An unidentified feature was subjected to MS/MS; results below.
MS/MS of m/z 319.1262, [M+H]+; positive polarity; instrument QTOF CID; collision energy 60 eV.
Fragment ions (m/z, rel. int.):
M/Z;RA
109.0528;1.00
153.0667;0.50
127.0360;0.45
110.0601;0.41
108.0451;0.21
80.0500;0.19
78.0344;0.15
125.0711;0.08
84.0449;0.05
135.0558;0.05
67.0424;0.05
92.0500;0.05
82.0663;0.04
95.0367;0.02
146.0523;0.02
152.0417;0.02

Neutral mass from [M+H]+: 319.1262 - 1.0073 = 318.1189 Da.
Accurate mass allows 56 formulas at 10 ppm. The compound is C17H16F2N2O2 (+3.0 ppm, 10 rings plus double bonds).
Fragment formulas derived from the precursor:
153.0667 C7H9N2O2+, loss of C10H8F2
127.0360 C7H5F2+, loss of C10H12N2O2
110.0601 C6H8NO+, loss of C11H9F2NO
109.0528 C6H7NO+, loss of C11H10F2NO
80.0500 C5H6N+, loss of C12H11F2NO2
Observed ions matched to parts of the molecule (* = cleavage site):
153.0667 *NC(=O)c1ccn(C)c(=O)c1
127.0360 *C(*)c1cc(F)ccc1F
110.0601 *c1ccn(C)c(=O)c1
109.0528 *c1ccn(C)c(=O)c1
Candidate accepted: C1(C(NC(=O)c2ccn(C)c(=O)c2)c2cc(F)ccc2F)CC1, C17H16F2N2O2.
